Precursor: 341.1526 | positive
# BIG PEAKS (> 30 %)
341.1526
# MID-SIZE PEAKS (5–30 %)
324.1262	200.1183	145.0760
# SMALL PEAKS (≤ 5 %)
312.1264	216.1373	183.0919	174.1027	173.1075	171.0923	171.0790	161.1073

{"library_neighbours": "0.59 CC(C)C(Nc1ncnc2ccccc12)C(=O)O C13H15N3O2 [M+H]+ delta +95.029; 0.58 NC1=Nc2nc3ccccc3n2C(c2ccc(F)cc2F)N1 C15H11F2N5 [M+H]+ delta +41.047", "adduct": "[M+H]+", "candidate_formulas": "C14H26F2N2OS2 (-0.4 ppm), C19H21ClN4 (-0.4 ppm), C19H20F4O (+0.9 ppm), C17H25O5P (+4.0 ppm), C15H27F2O2PS (+4.6 ppm); 31 CHNOPSFCl formulas within 5 ppm", "formula": "C19H21ClN4", "fragments": "324.1262 C19H19ClN3+; 200.1183 C12H14N3+; 145.0760 C9H9N2+", "smiles": "Clc1cccc(CN=C2Nc3ccccc3NC23CCNCC3)c1", "name": "Liproxstatin-1", "instrument": "Orbitrap ID-X", "collision_energy": "20% (normalized)"}
